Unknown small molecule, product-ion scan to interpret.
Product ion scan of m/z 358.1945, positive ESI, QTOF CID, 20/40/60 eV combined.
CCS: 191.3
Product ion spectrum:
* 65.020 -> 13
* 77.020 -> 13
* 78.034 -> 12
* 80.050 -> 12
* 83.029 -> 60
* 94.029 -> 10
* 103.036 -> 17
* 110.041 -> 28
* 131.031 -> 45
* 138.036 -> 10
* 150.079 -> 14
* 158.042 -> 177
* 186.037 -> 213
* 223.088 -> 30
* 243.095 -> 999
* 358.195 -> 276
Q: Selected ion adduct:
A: [M+H]+
Q: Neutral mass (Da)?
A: 357.1864
Q: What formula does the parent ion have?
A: C17H26F2N3O3+
Q: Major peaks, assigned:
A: 243.095 C11H13F2N2O2+, 186.037 C8H6F2NO2+, 158.042 C7H6F2NO+
Q: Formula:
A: C17H25F2N3O3
Q: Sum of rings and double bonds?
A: 6
Q: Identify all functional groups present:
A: amide; tertiary amine; pyridine; morpholine
Q: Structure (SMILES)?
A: C(F)(F)COc1cc(C(=O)N(C)CCN2CC(C)OC(C)C2)ccn1
Q: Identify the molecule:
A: 2-(2,2-difluoroethoxy)-N-{2-[(2R,6S)-2,6-dimethylmorpholin-4-yl]ethyl}-N-methylpyridine-4-carboxamide
